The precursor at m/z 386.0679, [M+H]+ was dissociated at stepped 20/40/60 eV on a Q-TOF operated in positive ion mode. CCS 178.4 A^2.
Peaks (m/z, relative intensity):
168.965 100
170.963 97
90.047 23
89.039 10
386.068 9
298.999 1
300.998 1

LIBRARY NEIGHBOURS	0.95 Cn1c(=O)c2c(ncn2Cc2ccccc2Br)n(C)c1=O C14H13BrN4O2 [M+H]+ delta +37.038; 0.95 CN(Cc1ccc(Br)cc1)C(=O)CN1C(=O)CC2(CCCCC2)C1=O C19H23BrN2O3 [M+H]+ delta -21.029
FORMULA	C16H18BrF2N3O
PRECURSOR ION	C16H19BrF2N3O+
FRAGMENTS	168.965 C7H6Br+, 89.039 C7H5+
SMILES	c1(C(F)F)ccn(CC(=O)N(CCC)Cc2ccccc2Br)n1
